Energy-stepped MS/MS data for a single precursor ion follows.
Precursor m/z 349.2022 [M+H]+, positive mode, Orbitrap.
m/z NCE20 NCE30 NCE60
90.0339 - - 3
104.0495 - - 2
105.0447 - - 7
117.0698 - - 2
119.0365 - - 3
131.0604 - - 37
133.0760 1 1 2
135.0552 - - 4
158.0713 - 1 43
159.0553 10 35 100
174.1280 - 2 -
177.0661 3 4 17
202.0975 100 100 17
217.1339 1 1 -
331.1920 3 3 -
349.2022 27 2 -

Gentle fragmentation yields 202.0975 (C11H12N3O+) as the main ion, while stronger fragmentation makes 159.0553 (C9H7N2O+) the main ion.
Q: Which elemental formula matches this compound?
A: C21H24N4O
Q: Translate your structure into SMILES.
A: CCc1ccc(C2CNCCN2C(=O)c2nc(C)n3ccccc23)cc1
Q: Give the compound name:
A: 2-(4-ethylphenyl)-1-{3-methylimidazo[1,5-a]pyridine-1-carbonyl}piperazine
